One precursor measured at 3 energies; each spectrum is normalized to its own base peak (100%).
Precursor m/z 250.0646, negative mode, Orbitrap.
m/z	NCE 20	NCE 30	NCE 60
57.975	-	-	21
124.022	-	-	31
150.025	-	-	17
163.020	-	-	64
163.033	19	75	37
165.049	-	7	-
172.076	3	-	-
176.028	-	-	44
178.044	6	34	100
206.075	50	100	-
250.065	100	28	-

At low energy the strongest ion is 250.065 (C11H12N3O2S-), but at high energy 178.044 (C8H8N3S-) outgrows it.
Adduct: [M-H]-
Fragments: 206.075 C10H12N3S-; 178.044 C8H8N3S-; 176.028 C8H6N3S-; 163.033 C8H7N2S-; 163.020 C7H5N3S-; 150.025 C7H6N2S-
Formula: C11H13N3O2S
Smiles: Cc1sc2ncnc(NC(C)C(=O)O)c2c1C
Name: 2-(5,6-Dimethyl-thieno[2,3-d]pyrimidin-4-ylamino)-propionic acid
